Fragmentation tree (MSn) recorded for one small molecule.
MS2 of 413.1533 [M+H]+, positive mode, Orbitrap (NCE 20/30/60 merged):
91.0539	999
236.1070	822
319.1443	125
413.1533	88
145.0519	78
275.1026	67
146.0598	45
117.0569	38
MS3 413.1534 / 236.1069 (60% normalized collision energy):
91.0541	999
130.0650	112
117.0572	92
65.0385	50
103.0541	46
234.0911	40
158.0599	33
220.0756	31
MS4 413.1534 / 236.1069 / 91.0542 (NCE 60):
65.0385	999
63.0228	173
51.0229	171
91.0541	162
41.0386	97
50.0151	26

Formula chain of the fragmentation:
C22H25N2O4S+, minus C6H11NO3S gives C16H14NO+, minus C9H7NO gives C7H7+
FORMULA	C22H24N2O4S
SMILES	CSCCC(NC(=O)Cn1ccc2cc(OCc3ccccc3)ccc21)C(=O)O
